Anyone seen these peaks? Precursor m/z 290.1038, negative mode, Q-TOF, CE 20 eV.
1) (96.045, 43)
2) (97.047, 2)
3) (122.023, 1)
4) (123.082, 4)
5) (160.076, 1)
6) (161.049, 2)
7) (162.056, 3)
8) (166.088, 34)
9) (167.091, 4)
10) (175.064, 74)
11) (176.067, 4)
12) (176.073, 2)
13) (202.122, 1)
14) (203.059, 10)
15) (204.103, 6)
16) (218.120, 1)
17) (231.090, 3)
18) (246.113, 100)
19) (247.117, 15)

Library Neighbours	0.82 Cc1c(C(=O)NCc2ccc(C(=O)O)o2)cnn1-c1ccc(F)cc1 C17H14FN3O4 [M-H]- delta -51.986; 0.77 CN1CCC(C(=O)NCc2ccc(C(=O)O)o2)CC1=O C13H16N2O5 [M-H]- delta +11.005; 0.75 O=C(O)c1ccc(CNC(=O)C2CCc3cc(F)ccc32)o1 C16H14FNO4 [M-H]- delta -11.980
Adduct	[M-H]-
Formula	C15H17NO5
Fragments	246.113 C14H16NO3-; 204.103 C12H14NO2-; 203.059 C11H9NO3-; 175.064 C10H9NO2-; 166.088 C9H12NO2-; 162.056 C9H8NO2-; 123.082 C8H11O-; 96.045 C5H6NO-
Smiles	Cc1oc(C(C)C)cc1C(=O)NCc1ccc(C(=O)O)o1
